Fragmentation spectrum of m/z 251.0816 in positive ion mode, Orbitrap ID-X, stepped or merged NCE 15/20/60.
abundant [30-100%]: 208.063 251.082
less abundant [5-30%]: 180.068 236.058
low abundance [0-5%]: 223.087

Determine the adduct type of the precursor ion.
[M+H]+
Formulas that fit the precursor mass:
C15H10N2O2 (+0.4 ppm), C8H10N8S (-2.4 ppm), C12H14ClF3 (+2.8 ppm), C7H14N4O4S (+3.0 ppm), C10H13F3N2S (-3.3 ppm); 13 CHNOPSFCl formulas within 5 ppm
Suggest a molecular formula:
C15H10N2O2
Key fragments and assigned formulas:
236.058 C14H8N2O2+; 208.063 C13H8N2O+
Which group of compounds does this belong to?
Alkaloids and derivatives > Indolonaphthyridine alkaloids
Biosynthetic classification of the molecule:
Alkaloids > Tryptophan alkaloids
Structure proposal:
O=c1ccc2nccc3c4ccc(OC)cc4n1c23
Common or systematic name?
9-Methoxycanthin-6-one
Producing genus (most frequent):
Eurycoma
